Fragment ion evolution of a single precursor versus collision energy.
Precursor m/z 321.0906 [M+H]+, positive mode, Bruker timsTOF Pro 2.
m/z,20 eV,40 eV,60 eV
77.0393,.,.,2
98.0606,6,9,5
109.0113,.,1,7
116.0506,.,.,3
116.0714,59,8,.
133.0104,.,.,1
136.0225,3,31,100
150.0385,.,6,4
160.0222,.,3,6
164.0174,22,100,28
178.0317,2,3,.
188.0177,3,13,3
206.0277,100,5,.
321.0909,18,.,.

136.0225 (C7H6NS+) becomes the base peak at high energy, while 206.0277 (C10H8NO2S+) holds that role at low energy.
Q: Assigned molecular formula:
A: C15H16N2O4S
Q: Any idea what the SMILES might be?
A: O=C(O)C1CCN(C(=O)CC2Sc3ccccc3NC2=O)C1
